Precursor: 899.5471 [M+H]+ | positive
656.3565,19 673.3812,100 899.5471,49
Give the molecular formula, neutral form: C48H70N10O7
Label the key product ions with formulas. 673.3812 C36H49N8O5+; 656.3565 C36H46N7O5+
SMILES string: CCC(C)C(NC(=O)C(N)CC(C)C)C(=O)N1CCCC1C(=O)N1CCCC1C(=O)NC(Cc1ccccc1)C(=O)NC(Cc1c[nH]c2ccccc12)C(=O)NC(CCCCN)C(N)=O
Which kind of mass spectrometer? Orbitrap ID-X
Collision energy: 20% (normalized)
